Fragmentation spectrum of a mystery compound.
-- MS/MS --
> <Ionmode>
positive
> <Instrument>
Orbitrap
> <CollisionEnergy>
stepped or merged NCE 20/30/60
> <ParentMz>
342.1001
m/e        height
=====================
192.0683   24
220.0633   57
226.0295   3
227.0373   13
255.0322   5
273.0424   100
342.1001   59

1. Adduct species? [M+H]+
2. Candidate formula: C18H16ClN3O2
3. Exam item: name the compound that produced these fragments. 4-[3-(4-CHLOROPHENYL)IMIDAZO[1,2-A]PYRIDINE-2-CARBONYL]MORPHOLINE
4. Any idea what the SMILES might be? O=C(c1nc2ccccn2c1-c1ccc(Cl)cc1)N1CCOCC1
